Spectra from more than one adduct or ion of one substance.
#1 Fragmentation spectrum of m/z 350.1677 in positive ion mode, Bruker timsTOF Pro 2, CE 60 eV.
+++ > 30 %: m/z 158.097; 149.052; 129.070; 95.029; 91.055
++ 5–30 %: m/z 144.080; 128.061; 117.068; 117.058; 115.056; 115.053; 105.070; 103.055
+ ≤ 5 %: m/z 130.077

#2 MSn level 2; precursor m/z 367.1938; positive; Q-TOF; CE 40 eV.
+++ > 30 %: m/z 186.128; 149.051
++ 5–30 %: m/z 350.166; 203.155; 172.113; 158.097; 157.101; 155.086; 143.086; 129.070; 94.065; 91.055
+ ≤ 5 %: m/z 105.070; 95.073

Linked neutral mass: 366.1870 from 350.1677 as [M+H-NH3]+; 366.1865 from 367.1938 as [M+H]+
Top-ranked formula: C21H23FN4O
Fragment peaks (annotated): from the [M+H]+ precursor, 350.166 C21H21FN3O+, 186.128 C13H16N+, 158.097 C11H12N+, 149.051 C8H6FN2+, 129.070 C10H9+
Any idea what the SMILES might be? NCC1(c2ccccc2)CCN(Cc2nc(-c3ccc(F)cc3)no2)CC1
Any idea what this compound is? 1-(1-{[3-(4-fluorophenyl)-1,2,4-oxadiazol-5-yl]methyl}-4-phenylpiperidin-4-yl)methanamine
